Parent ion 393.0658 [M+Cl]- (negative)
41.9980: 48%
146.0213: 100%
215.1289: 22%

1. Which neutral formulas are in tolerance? C16H17F3N2O2S (+0.3 ppm), C14H19F4O4P (+1.9 ppm), C13H25Cl2N2O3P (-4.4 ppm); 65 CHNOPSFCl formulas within 5 ppm
2. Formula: C16H17F3N2O2S
3. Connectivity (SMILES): O=C(NCCC(CCO)c1cccs1)c1ccc(C(F)(F)F)nc1
4. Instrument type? Orbitrap ID-X
5. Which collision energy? NCE 60%
